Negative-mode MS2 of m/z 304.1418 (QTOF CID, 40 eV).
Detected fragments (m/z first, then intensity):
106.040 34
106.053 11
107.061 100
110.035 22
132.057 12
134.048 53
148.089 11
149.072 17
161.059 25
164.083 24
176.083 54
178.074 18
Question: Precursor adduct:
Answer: [M-H]-
Question: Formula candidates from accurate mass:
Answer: C14H19N5O3 (+0.9 ppm), C11H23ClF3N3O (+3.0 ppm), C12H24N3O4P (-4.5 ppm), C8H21F2N5O5 (-6.6 ppm); 18 CHNOPSFCl formulas within 10 ppm
Question: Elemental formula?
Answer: C14H19N5O3
Question: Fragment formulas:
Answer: 176.083 C9H10N3O-; 164.083 C8H10N3O-; 110.035 C4H4N3O-; 107.061 C6H7N2-; 106.040 C5H4N3-
Question: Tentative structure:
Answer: Cc1noc(CN(C)C(=O)c2n[nH]c3c2CC(C)OC3C)n1
